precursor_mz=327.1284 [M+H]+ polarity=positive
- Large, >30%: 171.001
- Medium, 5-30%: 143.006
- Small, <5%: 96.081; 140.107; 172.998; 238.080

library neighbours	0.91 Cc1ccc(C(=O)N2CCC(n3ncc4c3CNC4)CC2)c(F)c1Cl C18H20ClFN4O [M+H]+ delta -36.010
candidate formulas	C16H20ClFN2O2 (+4.3 ppm), C16H22O5S (+7.1 ppm), C10H15FN10S (+7.8 ppm), C11H20ClF5N2O (+8.3 ppm), C16H17F3N2O2 (-9.5 ppm); 54 CHNOPSFCl formulas within 10 ppm
formula	C16H20ClFN2O2
precursor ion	C16H21ClFN2O2+
rdbe	7
smiles	Cc1ccc(C(=O)N2CCC3(CC2)CNCCO3)c(F)c1Cl
instrument	Bruker timsTOF Pro 2
collision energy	40 eV
ccs	175.7
